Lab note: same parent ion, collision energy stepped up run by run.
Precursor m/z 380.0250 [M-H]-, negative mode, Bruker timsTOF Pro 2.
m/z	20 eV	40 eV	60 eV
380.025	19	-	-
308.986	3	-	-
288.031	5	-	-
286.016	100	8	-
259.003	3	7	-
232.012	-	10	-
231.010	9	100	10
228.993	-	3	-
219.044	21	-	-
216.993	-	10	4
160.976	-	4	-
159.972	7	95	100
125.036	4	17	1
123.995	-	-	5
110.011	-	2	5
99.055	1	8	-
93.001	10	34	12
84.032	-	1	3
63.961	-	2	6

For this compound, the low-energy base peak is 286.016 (C11H10Cl2N3O2-) and the high-energy base peak is 159.972 (C6H4Cl2N-).
fragments	286.016 C11H10Cl2N3O2-; 231.010 C9H9Cl2N2O-; 219.044 C7H11N2O4S-; 216.993 C8H7Cl2N2O-; 159.972 C6H4Cl2N-; 125.036 C5H5N2O2-; 93.001 C2H5O2S-
formula	C13H17Cl2N3O4S
smiles	CCS(=O)(=O)NCC(=O)N(C)CC(=O)Nc1ccc(Cl)c(Cl)c1
